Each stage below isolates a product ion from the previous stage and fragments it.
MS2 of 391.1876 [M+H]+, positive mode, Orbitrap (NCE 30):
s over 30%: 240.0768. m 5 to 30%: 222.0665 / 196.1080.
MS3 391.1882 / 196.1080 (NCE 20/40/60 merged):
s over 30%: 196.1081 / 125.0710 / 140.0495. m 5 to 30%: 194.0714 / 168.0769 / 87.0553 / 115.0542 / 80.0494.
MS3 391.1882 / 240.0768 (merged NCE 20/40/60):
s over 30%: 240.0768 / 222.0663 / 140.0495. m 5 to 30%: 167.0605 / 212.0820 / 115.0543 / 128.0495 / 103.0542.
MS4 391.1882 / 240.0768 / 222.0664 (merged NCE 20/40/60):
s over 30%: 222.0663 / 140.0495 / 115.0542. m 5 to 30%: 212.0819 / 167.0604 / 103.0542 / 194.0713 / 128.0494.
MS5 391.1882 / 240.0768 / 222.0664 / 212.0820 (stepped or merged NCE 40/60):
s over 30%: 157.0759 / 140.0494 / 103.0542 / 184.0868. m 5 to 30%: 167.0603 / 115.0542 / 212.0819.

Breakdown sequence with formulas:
C21H23N6O2+, minus C12H9N3 gives C9H14N3O2+
formula	C21H22N6O2
smiles	O=C(c1cnn2c(-c3ccccc3)ccnc12)N1CCC(N2CCNC2=O)CC1
